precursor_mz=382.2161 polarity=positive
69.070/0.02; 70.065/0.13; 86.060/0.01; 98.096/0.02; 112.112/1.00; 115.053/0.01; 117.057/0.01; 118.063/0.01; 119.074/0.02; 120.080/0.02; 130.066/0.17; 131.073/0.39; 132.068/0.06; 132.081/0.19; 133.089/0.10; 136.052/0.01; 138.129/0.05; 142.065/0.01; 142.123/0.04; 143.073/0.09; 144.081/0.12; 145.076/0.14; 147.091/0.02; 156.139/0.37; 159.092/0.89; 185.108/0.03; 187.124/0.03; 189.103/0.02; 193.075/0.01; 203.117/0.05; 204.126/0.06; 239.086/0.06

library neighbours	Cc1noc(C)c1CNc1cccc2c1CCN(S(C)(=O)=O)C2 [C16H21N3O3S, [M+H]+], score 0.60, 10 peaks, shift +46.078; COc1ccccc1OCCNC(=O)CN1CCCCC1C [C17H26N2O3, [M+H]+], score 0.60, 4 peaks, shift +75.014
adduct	[M+H]+
neutral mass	381.2086
formula	C19H31N3O3S
fragments	159.092 C10H11N2+; 156.139 C9H18NO+; 132.081 C9H10N+; 131.073 C9H9N+; 112.112 C7H14N+
groups	alcohol, tertiary amine, aniline nitrogen, sulfonamide, benzene ring, piperidine
name	N-{2-[2-hydroxy-3-(4-methylpiperidin-1-yl)propyl]-1,2,3,4-tetrahydroisoquinolin-5-yl}methanesulfonamide
smiles	CC1CCN(CC(O)CN2CCc3c(cccc3NS(C)(=O)=O)C2)CC1
instrument	Bruker timsTOF Pro 2
collision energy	60 eV
ccs	184.5
